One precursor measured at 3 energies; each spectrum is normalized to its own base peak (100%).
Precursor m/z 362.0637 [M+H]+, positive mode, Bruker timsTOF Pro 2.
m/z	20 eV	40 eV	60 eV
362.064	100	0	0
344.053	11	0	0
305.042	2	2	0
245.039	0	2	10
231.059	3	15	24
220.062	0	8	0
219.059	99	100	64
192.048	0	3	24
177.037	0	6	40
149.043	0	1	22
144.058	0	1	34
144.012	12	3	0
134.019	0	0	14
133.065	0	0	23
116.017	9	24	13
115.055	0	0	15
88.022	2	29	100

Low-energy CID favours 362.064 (C16H16N3O3S2+), whereas high-energy CID favours 88.022 (C3H6NS+).
fragments: 344.053 C16H14N3O2S2+, 245.039 C12H9N2O2S+, 231.059 C12H11N2OS+, 219.059 C11H11N2OS+, 144.012 C5H6NO2S+, 116.017 C4H6NOS+, 88.022 C3H6NS+
formula: C16H15N3O3S2
smiles: C1Cc2cc(-c3csc(NC(=O)CN4CSCC4=O)n3)ccc2O1
